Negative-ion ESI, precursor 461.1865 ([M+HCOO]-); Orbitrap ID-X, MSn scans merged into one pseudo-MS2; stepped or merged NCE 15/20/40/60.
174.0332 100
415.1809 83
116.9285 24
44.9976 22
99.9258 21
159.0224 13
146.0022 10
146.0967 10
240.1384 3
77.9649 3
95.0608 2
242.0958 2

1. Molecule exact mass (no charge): 416.1882
2. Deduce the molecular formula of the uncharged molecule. C21H28N4O3S
3. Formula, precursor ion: C22H29N4O5S-
4. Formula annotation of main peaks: 415.1809 C21H27N4O3S-; 77.9649 NO2S-
5. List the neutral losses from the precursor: CH2O2 (formic acid from the adduct) to 415.1809
6. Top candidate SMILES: CCn1cnc(S(=O)(=O)N2CCC(C(=O)Nc3cccc4c3CCCC4)CC2)c1
7. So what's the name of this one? 1-[(1-ethyl-1H-imidazol-4-yl)sulfonyl]-N-(5,6,7,8-tetrahydronaphthalen-1-yl)piperidine-4-carboxamide
